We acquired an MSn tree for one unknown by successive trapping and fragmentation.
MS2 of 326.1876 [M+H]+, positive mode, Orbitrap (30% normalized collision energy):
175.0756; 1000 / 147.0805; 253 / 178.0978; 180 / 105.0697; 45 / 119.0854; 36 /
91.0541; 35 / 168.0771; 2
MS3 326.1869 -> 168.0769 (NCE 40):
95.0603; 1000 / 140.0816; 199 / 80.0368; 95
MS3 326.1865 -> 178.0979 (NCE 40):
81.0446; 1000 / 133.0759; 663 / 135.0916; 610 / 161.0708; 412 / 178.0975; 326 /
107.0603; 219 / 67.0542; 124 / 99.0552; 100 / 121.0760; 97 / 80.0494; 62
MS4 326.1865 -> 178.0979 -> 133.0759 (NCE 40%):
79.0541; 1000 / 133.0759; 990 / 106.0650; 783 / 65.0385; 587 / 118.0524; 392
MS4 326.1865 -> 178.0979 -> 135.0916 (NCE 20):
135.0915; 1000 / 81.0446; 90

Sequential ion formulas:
C19H24N3O2+ -(C10H12O)-> C9H12N3O+ -(CH3NO)-> C8H9N2+
C19H24N3O2+ -(C10H12O)-> C9H12N3O+ -(CHNO)-> C8H11N2+
Q: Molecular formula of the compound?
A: C19H23N3O2
Q: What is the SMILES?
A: C1CC1c1cc(C(=O)N2CCCC(c3ccn[nH]3)C2)c(C2CC2)o1
